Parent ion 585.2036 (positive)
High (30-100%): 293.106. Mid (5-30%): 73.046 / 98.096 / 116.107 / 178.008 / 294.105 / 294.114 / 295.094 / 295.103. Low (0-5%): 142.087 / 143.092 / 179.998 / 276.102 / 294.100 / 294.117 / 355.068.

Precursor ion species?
[2M+H]+
So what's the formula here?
C15H17ClN2O2
Inferred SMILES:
CC1CCC(O)CN1C(=O)c1[nH]c2ccccc2c1Cl
Which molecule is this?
rac-(3R,6R)-1-(3-chloro-1H-indole-2-carbonyl)-6-methylpiperidin-3-ol
Instrument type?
Bruker timsTOF Pro 2
Collision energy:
stepped 20/40/60 eV
Collision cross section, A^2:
220.8
